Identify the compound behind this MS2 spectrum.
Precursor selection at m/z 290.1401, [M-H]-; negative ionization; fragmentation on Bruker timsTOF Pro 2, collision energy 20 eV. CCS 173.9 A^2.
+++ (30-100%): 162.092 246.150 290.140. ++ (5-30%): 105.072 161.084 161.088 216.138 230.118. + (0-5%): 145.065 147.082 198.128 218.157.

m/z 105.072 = C8H9-. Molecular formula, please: C16H21NO4. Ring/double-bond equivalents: 7. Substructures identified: carboxylic acid, amide, benzene ring. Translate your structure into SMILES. Cc1cccc(C(=O)N(CC(=O)O)C2CCOCC2)c1C.
